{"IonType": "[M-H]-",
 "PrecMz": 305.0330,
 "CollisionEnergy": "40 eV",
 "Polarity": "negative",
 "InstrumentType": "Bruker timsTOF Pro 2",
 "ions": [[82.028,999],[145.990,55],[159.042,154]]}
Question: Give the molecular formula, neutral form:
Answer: C10H9F3N4O2S
Question: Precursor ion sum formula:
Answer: C10H8F3N4O2S-
Question: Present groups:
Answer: sulfonamide; benzene ring; trifluoromethyl
Question: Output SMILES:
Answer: c1cccc(C(F)(F)F)c1CS(=O)(=O)Nc1nnc[nH]1
